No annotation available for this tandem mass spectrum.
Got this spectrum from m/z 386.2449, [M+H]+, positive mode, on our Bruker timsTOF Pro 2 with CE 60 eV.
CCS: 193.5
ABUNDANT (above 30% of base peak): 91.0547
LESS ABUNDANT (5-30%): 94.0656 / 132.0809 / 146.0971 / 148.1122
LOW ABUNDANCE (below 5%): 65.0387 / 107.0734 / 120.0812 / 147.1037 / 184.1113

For [M+H]+ the neutral molecule weighs 386.2449 - 1.0073 = 385.2376.
Taking C22H31N3O3 from the 44 candidates at 10 ppm (+2.8 ppm error, RDBE 9).
Subformula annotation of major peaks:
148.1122 C10H14N+, loss of C12H18N2O3
146.0971 C10H12N+, loss of C12H20N2O3
132.0809 C9H10N+, loss of C13H22N2O3
120.0812 C8H10N+, loss of C14H22N2O3
94.0656 C6H8N+, loss of C16H24N2O3
91.0547 C7H7+, loss of C15H25N3O3; benzyl/tropylium
65.0387 C5H5+, loss of C17H27N3O3
Annotated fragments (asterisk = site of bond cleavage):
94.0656 *CN1CCCCC1*
91.0547 *Cc1ccccc1
The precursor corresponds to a C22H31N3O3 species with structure CNC(=O)c1ccc(C2CCCCN2CC(O)COCc2ccccc2)n1C.
